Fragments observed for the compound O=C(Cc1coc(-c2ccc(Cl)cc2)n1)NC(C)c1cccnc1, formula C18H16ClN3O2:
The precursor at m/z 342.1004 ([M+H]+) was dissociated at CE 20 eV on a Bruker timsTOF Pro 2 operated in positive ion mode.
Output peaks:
342.101:66 C18H17ClN3O2+
237.043:46 C11H10ClN2O2+
220.017:12 C11H7ClNO2+
192.021:5 C10H7ClNO+
123.092:3 C7H11N2+
106.066:100 C7H8N+
